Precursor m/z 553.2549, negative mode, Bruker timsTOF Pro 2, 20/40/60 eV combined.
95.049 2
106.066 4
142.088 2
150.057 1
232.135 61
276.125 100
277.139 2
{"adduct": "[2M-H]-", "formula": "C15H19NO4", "name": "4-methyl-3-[2-(oxan-4-yl)acetamido]benzoic acid", "smiles": "Cc1ccc(C(=O)O)cc1NC(=O)CC1CCOCC1"}
